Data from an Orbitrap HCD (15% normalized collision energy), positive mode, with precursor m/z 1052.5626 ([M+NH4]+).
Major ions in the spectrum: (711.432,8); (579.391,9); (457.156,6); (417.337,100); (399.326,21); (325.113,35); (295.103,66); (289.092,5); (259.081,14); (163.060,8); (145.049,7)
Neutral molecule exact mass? 1034.5298. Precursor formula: C50H86NO22+. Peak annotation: 579.391 C33H55O8+; 417.337 C27H45O3+; 399.326 C27H43O2+; 163.060 C6H11O5+; 145.049 C6H9O4+. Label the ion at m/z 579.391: C33H55O8+. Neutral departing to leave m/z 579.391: C17H31NO14. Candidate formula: C50H82O22. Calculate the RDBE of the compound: 10. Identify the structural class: Lipids and lipid-like molecules > Steroids and steroid derivatives > Steroidal glycosides. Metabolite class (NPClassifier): Terpenoids > Steroids. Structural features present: alcohol; glycoside; steroid-type tetracycle. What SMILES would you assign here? CC1CCC2(OC1)OC1CC3C4CCC5CC(OC6OC(CO)C(OC7OC(COC8OCC(O)C(O)C8O)C(OC8OC(CO)C(O)C(O)C8O)C(O)C7O)C(O)C6O)CCC5(C)C4CCC3(C)C1C2C.
